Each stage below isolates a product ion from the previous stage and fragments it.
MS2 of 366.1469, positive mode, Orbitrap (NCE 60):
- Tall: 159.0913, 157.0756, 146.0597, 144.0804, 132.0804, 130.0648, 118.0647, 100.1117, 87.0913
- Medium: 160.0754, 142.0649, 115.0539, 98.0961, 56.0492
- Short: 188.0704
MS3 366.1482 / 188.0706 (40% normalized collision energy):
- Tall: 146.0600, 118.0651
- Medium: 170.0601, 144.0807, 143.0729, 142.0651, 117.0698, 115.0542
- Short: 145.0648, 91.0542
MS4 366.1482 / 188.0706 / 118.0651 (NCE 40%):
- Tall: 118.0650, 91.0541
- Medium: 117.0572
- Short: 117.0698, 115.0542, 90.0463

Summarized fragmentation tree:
C17H24N3O4S+, minus C6H14N2O2S gives C11H10NO2+, minus C3H2O2 gives C8H8N+
Adduct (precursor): [M+H]+. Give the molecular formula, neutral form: C17H23N3O4S. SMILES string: C(Cc1c[nH]c2ccccc12)(NS(=O)(=O)N1CCC(C)CC1)C(=O)O.
